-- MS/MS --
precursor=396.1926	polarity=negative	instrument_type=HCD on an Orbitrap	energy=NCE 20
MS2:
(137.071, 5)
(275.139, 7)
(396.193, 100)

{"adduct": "[M-H]-", "formula": "C22H27N3O4", "smiles": "Cc1cc(C)[nH]c1C(=O)N1CCC(CC(=O)NCc2ccc3c(c2)OCO3)CC1", "name": "N-[(2H-1,3-BENZODIOXOL-5-YL)METHYL]-2-[1-(3,5-DIMETHYL-1H-PYRROLE-2-CARBONYL)PIPERIDIN-4-YL]ACETAMIDE"}
